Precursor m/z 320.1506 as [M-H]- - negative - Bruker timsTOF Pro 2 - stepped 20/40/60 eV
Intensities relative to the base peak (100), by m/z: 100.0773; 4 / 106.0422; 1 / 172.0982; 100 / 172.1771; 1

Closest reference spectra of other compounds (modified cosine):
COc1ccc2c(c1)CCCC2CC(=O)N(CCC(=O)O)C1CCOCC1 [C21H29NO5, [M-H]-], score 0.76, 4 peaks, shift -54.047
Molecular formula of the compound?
C17H23NO5
Which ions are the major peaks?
172.0982 C8H14NO3-, 100.0773 C5H10NO-
In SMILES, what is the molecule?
C1(N(CCC(=O)O)C(=O)Cc2ccc(OC)cc2)CCOCC1
